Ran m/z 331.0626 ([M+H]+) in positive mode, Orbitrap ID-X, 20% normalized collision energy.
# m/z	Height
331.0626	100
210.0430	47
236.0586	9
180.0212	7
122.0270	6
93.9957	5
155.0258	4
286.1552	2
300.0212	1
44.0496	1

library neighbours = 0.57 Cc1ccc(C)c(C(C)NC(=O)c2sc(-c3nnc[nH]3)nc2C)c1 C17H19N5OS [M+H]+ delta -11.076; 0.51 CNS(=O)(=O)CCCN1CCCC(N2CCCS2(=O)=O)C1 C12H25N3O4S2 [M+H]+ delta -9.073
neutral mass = 330.0553
formula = C12H15ClN4O3S
smiles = CNS(=O)(=O)CCn1cc(-c2ccc(OC)cc2Cl)nn1
